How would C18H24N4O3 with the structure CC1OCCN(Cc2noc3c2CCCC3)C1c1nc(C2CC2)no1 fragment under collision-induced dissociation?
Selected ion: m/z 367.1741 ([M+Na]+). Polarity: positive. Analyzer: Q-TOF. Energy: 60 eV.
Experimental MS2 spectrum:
82.0652/4% (C5H8N+) | 84.0453/6% (C4H6NO+) | 95.0604/46% (C5H7N2+) | 99.0665/5% | 112.0769/100% (C6H10NO+) | 137.0614/4% | 155.0820/5% (C7H11N2O2+)
Collision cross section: 188.6
